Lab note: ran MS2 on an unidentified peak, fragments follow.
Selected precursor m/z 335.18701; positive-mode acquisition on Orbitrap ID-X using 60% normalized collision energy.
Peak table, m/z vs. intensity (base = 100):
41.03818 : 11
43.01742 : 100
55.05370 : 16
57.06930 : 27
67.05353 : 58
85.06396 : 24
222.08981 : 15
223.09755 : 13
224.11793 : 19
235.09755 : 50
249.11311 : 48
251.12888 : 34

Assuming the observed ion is [M+H]+, M is 335.18701 - 1.0073 = 334.1797 Da.
Note: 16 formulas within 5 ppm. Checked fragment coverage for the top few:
C20H22N4O +1.1 ppm, 100%
C17H23FN4O2 -2.3 ppm, 96%
C10H20F2N10O +2.3 ppm, 97%
C12H26N6O3S +3.1 ppm, 100%
C18H27N2O2P -3.8 ppm, 96%
Parsimony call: C20H22N4O (+1.1 ppm, RDBE 12) beats C12H26N6O3S, which covers the fragments equally but needs more heteroatom kinds.
Working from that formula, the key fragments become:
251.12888 C15H15N4+, loss of C5H8O
249.11311 C15H13N4+, loss of C5H10O
235.09755 C14H11N4+, loss of C6H12O
224.11793 C14H14N3+, loss of C6H9NO
85.06396 C5H9O+, loss of C15H14N4
67.05353 C5H7+, loss of C15H16N4O
57.06930 C4H9+, loss of C16H14N4O; butyl cation
55.05370 C4H7+, loss of C16H16N4O
43.01742 C2H3O+, loss of C18H20N4
Substructure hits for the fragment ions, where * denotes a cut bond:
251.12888 *Nc1c(CC)c(C)c(C#N)c2nc3ccccc3n12
249.11311 *Nc1c(CC)c(C)c(C#N)c2nc3ccccc3n12
224.11793 *Nc1c(CC)c(C)c(*)c2nc3ccccc3n12
85.06396 *CC1CCCO1
Output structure CCc1c(C)c(C#N)c2nc3ccccc3n2c1NCC1CCCO1, formula C20H22N4O.
